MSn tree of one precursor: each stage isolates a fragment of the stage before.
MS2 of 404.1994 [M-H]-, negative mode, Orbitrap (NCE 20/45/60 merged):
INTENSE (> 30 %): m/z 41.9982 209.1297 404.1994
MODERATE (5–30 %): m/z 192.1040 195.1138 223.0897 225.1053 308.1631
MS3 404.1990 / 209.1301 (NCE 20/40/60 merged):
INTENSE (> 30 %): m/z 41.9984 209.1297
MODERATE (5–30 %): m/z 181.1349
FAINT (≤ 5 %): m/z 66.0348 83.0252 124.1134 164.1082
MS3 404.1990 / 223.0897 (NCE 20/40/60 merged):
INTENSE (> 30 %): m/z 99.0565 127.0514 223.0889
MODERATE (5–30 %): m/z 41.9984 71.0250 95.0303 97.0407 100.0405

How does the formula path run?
C21H27FN3O4-, minus C10H10FNO2 gives C11H17N2O2-
C21H27FN3O4-, minus C10H15NO2 gives C11H12FN2O2-
MolecularFormula: C21H28FN3O4. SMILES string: CC1CC(C)CC2(C1)NC(=O)N(CC(=O)NC(C)C(O)c1ccc(F)cc1)C2=O.
